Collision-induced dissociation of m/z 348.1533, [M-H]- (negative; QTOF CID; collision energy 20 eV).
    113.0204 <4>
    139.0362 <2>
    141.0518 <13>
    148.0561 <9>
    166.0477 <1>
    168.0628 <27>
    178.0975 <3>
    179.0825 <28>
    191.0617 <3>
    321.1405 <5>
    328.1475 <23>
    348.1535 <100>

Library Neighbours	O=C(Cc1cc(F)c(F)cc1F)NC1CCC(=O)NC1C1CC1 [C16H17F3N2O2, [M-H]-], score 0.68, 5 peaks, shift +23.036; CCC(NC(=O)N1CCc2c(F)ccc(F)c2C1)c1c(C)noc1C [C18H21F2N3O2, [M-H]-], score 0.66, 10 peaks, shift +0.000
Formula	C18H21F2N3O2
Precursor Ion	C18H20F2N3O2-
Fragments	328.1475 C18H19FN3O2-, 179.0825 C9H11N2O2-, 168.0628 C9H8F2N-
Smiles	Cc1noc(C)c1CC(C)NC(=O)N1CCc2c(F)ccc(F)c2C1
